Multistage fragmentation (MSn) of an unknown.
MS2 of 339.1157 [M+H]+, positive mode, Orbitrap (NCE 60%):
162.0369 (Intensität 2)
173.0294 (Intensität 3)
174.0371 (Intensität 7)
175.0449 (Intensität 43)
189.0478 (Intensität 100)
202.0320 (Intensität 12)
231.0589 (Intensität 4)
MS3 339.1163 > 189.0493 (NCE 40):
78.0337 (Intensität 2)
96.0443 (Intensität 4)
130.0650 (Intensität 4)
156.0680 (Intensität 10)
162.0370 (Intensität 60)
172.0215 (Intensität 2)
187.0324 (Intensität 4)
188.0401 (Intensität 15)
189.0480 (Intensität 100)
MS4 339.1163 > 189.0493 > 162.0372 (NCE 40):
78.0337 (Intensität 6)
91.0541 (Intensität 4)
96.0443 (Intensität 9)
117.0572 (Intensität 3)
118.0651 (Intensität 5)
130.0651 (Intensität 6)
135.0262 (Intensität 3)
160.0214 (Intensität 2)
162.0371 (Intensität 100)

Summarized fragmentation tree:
C19H19N2O2S+ -(C9H10O2)-> C10H9N2S+ -(CHN)-> C9H8NS+
Question: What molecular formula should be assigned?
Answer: C19H18N2O2S
Question: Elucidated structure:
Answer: Cc1ccccc1OCC(=O)NCc1cncc(-c2ccsc2)c1
